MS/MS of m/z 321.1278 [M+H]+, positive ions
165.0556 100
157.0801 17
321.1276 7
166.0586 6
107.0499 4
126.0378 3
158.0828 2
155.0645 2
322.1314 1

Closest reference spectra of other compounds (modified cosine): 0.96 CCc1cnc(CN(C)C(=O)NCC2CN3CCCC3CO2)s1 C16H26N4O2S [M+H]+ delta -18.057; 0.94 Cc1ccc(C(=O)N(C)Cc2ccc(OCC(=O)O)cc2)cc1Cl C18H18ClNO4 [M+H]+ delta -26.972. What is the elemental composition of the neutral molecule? C16H20N2O3S. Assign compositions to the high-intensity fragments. 165.0556 C9H9O3+, 157.0801 C7H13N2S+, 107.0499 C7H7O+. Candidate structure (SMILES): CCc1nc(CN(C)Cc2ccc(OCC(=O)O)cc2)cs1. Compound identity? 2-[4-({[(2-ethyl-1,3-thiazol-4-yl)methyl](methyl)amino}methyl)phenoxy]acetic acid. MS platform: Bruker timsTOF Pro 2. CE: 20 eV.
